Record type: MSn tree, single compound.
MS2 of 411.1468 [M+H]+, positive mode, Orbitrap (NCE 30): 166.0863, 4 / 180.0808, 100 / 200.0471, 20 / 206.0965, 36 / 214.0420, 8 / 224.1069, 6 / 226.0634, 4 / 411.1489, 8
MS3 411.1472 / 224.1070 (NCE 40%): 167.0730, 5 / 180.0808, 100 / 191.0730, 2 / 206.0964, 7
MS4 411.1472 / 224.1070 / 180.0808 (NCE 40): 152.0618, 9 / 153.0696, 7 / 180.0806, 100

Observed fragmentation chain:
C23H24ClN2O3+, minus C8H10ClNO2 gives C15H14NO+, minus C2H4O gives C13H10N+
{"formula": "C23H23ClN2O3", "smiles": "c12ccccc1c1ccccc1n2CC(O)CNc1cc(OC)c(Cl)cc1OC"}
